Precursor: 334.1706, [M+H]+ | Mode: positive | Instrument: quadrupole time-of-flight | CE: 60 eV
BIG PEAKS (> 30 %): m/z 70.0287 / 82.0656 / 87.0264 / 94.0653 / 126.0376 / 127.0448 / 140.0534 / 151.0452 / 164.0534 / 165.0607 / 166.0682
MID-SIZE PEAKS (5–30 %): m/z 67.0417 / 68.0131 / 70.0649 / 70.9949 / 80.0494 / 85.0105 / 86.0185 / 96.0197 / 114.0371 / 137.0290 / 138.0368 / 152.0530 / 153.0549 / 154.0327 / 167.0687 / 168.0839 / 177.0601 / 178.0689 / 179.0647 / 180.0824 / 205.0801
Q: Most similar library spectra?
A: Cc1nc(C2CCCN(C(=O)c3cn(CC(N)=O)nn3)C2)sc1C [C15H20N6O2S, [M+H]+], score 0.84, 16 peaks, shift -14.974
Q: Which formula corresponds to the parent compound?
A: C16H23N5OS
Q: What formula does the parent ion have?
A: C16H24N5OS+
Q: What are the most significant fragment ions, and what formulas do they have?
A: 164.0534 C9H10NS+, 140.0534 C7H10NS+, 127.0448 C6H9NS+, 126.0376 C6H8NS+, 70.0287 C3H4NO+
Q: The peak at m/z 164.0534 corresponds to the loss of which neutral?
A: C7H14N4O
Q: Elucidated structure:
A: Cc1nc(C2CCCN(C(=O)c3cn(C(C)C)nn3)C2)sc1C
